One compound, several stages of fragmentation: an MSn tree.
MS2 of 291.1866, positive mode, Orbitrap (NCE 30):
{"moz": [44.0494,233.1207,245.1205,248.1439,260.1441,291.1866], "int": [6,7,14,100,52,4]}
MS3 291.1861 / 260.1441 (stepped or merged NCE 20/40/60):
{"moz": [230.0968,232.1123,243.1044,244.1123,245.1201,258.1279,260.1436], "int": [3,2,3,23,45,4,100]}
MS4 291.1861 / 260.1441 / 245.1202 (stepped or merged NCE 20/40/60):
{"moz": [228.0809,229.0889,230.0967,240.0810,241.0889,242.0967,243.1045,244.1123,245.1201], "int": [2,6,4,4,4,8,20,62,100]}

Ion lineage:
C20H23N2+, minus CH5N gives C19H18N+, minus CH3 gives C18H15N+
{"adduct": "[M+H]+", "formula": "C20H22N2", "smiles": "CN1CCC(=C2c3ccccc3CCc3cccnc32)CC1", "name": "Azatadine"}
